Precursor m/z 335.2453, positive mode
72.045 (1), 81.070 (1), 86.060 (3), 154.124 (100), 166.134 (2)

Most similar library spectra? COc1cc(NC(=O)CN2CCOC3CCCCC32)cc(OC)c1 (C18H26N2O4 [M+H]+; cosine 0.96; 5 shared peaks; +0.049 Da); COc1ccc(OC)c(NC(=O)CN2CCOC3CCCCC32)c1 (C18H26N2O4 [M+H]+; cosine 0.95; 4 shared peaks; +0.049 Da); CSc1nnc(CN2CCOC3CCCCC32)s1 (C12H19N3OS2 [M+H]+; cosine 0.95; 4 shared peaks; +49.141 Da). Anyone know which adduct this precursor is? [M+H]+. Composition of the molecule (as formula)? C18H30N4O2. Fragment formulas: 154.124 C9H16NO+. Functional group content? amide; tertiary amine; morpholine; pyrazole. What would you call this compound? N-(3-tert-butyl-1-methyl-1H-pyrazol-5-yl)-2-(octahydro-2H-1,4-benzoxazin-4-yl)acetamide. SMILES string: Cn1nc(C(C)(C)C)cc1NC(=O)CN1CCOC2CCCCC21. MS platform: Bruker timsTOF Pro 2. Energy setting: 40 eV. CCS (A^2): 191.6.
